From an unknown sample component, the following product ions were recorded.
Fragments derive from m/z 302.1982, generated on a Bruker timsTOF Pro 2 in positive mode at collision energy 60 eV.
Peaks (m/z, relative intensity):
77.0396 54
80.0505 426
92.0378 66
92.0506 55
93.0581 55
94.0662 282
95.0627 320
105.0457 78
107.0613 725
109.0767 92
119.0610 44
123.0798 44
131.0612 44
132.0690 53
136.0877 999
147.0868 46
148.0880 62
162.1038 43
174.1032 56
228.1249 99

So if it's [M+H]+, the molecule itself is 302.1982 - 1.0073 = 301.1909 Da.
Tolerance 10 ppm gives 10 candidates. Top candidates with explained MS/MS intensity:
C13H24FN5O2 -1.6 ppm, 88%
C16H23N5O +2.2 ppm, 90%
C14H28N3O2P -3.3 ppm, 90%
Tied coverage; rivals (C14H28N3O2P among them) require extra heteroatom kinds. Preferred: C16H23N5O, +2.2 ppm, RDBE 8.
Diagnostic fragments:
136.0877 C7H10N3+, loss of C9H14N2O
107.0613 C6H7N2+, loss of C10H17N3O
95.0627 C5H7N2+, loss of C11H17N3O
94.0662 C6H8N+, loss of C10H16N4O
80.0505 C5H6N+, loss of C11H18N4O
For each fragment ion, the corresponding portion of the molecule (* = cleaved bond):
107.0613 *c1ncc(C)c(C)n1
95.0627 *C(*)c1cnn(C)c1
The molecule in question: 2-[(3S,4R)-3-(methoxymethyl)-4-(1-methyl-1H-pyrazol-4-yl)pyrrolidin-1-yl]-4,5-dimethylpyrimidine (C16H23N5O), SMILES COCC1CN(c2ncc(C)c(C)n2)CC1c1cnn(C)c1.
